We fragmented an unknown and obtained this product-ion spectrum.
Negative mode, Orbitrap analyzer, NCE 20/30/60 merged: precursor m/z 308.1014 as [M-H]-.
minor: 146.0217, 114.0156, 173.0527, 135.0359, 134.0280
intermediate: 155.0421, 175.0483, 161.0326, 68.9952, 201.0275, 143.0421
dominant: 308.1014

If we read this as [M-H]-, the neutral should be 308.1014 + 1.0073 = 309.1087 Da.
19 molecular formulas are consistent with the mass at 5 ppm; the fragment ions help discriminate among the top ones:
C13H11N9O +0.1 ppm, 48%
C15H14F3N3O -0.7 ppm, 100%
C10H12FN9O2 -3.6 ppm, 53%
C8H11F4N9 +4.3 ppm, 85%
C12H15F4N3O2 -4.4 ppm, 100%
Peak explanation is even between C15H14F3N3O and C12H15F4N3O2. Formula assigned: C15H14F3N3O (-0.7 ppm, RDBE 9).
Explaining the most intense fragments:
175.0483 C7H6F3N2-, loss of C8H7NO
161.0326 C6H4F3N2-, loss of C9H9NO
155.0421 C7H5F2N2-, loss of C8H8FNO
146.0217 C6H3F3N-, loss of C9H10N2O
143.0421 C6H5F2N2-, loss of C9H8FNO
135.0359 C7H4FN2-, loss of C8H9F2NO
134.0280 C7H3FN2-, loss of C8H10F2NO
68.9952 CF3-, loss of C14H13N3O
The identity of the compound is O=C(CNc1ccc(C(F)(F)F)cn1)NCc1ccccc1, formula C15H14F3N3O.
